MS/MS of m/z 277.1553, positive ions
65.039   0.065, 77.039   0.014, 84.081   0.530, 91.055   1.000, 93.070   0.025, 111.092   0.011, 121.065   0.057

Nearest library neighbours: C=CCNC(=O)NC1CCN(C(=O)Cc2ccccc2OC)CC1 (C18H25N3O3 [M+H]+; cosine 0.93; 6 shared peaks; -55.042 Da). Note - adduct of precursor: [M+H]+. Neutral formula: C15H20N2O3. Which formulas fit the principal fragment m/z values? 121.065 C8H9O+; 91.055 C7H7+; 84.081 C5H10N+; 65.039 C5H5+. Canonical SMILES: COc1ccccc1CC(=O)NC1CCCCNC1=O. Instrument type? Bruker timsTOF Pro 2. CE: 60 eV. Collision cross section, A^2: 165.4.
